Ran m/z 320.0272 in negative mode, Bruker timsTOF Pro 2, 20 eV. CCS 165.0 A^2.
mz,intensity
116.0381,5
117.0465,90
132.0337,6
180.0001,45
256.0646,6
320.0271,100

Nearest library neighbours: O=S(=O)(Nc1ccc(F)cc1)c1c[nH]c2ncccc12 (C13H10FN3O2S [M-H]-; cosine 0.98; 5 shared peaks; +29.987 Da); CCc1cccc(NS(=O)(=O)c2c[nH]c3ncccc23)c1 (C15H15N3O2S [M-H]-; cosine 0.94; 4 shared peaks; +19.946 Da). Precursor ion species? [M-H]-. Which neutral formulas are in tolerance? C14H12ClN3O2S (+1.9 ppm), C10H12ClN3O7 (-5.9 ppm), C10H16N3O3PS2 (-8.1 ppm), C8H12Cl2F3N5O (-8.2 ppm), C17H8FN3OS (-8.5 ppm); 81 CHNOPSFCl formulas within 10 ppm. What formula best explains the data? C14H12ClN3O2S. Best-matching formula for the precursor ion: C14H11ClN3O2S-. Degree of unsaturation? 10. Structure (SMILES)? Cc1cc(Cl)ccc1NS(=O)(=O)c1c[nH]c2ncccc12.
